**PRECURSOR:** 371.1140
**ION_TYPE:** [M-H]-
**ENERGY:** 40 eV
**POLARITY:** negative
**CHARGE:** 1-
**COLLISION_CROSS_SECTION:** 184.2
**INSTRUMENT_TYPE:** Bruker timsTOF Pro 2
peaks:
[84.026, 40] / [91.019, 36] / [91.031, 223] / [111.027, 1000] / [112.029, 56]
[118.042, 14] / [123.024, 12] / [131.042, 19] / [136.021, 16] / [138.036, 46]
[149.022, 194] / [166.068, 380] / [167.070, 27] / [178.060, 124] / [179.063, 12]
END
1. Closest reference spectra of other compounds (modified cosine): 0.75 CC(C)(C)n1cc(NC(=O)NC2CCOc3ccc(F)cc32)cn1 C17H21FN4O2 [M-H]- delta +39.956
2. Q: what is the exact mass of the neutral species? 372.1209
3. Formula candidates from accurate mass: C16H16F4N4O2 (+0.9 ppm), C8H20F4N6O4S (+2.7 ppm), C11H14F6N8 (-8.8 ppm); 118 CHNOPSFCl formulas within 10 ppm
4. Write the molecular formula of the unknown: C16H16F4N4O2
5. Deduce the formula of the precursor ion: C16H15F4N4O2-
6. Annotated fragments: 178.060 C6H7F3N3-, 166.068 C9H9FNO-, 138.036 C7H5FNO-, 91.031 C5H3N2-, 91.019 C6H3O-
7. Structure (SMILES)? CCn1ncc(NC(=O)NC2CCOc3c(F)cccc32)c1C(F)(F)F
